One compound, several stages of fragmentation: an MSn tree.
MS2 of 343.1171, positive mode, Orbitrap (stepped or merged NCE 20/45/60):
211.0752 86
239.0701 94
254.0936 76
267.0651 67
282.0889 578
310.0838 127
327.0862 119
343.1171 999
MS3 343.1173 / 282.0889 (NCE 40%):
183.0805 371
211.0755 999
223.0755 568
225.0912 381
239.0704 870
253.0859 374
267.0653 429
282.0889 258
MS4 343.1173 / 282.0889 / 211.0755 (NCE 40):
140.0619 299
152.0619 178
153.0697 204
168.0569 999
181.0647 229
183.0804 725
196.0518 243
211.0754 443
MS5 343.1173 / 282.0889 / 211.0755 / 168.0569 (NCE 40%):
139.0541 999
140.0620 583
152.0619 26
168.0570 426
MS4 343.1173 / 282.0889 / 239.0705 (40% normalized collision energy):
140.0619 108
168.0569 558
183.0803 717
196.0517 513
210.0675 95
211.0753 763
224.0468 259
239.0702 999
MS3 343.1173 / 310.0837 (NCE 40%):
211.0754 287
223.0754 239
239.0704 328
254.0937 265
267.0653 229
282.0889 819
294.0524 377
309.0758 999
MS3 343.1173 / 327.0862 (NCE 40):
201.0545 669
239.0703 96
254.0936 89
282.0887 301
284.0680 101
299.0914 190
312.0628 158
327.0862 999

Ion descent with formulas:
C19H19O6+, minus C2H5O2 gives C17H14O4+, minus C2H3O gives C15H11O3+
C19H19O6+, minus CH5O gives C18H14O5+
C19H19O6+, minus CH4 gives C18H15O6+
Adduct	[M+H]+
Formula	C19H18O6
Smiles	COc1ccc(-c2oc3cc(OC)cc(OC)c3c(=O)c2OC)cc1
Name	Tetramethylkaempferol
Reported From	Kaempferia parviflora
